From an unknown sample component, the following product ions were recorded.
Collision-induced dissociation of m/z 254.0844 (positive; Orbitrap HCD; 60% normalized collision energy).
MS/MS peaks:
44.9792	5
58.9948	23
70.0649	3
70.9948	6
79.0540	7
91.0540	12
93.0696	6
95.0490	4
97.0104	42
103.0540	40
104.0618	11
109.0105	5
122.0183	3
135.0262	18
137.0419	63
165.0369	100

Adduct [M+H]+ -> M = 254.0844 - 1.0073 = 253.0771 Da
Q: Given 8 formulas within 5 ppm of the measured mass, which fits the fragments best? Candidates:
C12H15NO3S -0.6 ppm, 100%
C7H16ClN5OS +2.8 ppm, 56%
C6H16N5O2PS +3.5 ppm, 100%
Result: C12H15NO3S (-0.6 ppm, RDBE 6). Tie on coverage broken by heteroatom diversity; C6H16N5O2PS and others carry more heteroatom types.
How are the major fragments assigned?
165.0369 C9H9OS+, loss of C3H7NO2
137.0419 C8H9S+, loss of C4H7NO3
135.0262 C8H7S+, loss of C4H9NO3
109.0105 C6H5S+, loss of C6H11NO3
97.0104 C5H5S+, loss of C7H11NO3
For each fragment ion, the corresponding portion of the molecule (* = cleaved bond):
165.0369 *C(=O)c1csc2c1CCCC2
137.0419 *c1csc2c1CCCC2
135.0262 *c1csc2c1CCCC2
Confirmed: CC(NC(=O)c1csc2c1CCCC2)C(=O)O (C12H15NO3S).
